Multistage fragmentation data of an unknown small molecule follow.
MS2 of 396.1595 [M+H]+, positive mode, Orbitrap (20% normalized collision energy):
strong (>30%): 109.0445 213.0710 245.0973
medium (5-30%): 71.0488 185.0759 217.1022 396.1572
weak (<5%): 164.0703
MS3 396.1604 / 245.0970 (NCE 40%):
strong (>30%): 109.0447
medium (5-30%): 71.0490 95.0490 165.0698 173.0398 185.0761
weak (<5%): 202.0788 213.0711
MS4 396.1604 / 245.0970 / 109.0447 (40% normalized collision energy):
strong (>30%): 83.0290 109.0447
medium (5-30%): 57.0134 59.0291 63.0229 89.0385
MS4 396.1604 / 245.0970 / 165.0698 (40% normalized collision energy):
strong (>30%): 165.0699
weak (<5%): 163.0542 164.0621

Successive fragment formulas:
C23H23FNO4+, minus C8H9NO2 gives C15H14FO2+, minus C8H8O2 gives C7H6F+
C23H23FNO4+, minus C8H9NO2 gives C15H14FO2+, minus C2H5FO2 gives C13H9+
{"formula": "C23H22FNO4", "smiles": "O=C(O)c1ccc(CNCc2cccc(OC)c2OCc2ccccc2F)cc1"}
